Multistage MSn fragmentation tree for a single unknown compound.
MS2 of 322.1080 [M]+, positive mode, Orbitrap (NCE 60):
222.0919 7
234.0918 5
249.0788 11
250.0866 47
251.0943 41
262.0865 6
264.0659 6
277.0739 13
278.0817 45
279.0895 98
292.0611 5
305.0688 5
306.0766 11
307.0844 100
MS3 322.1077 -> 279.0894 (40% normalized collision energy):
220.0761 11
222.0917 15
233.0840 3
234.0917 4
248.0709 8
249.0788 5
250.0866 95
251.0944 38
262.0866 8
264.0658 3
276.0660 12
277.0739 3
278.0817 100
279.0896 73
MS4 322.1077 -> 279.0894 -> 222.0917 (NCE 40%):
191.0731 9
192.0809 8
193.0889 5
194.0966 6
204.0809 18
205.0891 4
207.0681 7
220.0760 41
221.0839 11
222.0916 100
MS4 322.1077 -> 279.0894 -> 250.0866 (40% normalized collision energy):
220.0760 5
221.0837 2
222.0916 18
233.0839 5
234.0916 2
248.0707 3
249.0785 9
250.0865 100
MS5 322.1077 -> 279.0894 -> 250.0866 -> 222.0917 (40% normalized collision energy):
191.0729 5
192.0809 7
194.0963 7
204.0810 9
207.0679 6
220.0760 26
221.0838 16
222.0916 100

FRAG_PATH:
C19H16NO4+ -(C2H3O)-> C17H13NO3+ -(C2HO2)-> C15H12NO+
C19H16NO4+ -(C2H3O)-> C17H13NO3+ -(CHO)-> C16H12NO2+ -(CO)-> C15H12NO+
formula	C19H16NO4+
np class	Alkaloids; Tyrosine alkaloids
name	Groenlandicine
smiles	COc1cc2c(cc1O)CC[n+]1cc3c4c(ccc3cc1-2)OCO4
reported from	Coptis trifolia, Coptis japonica
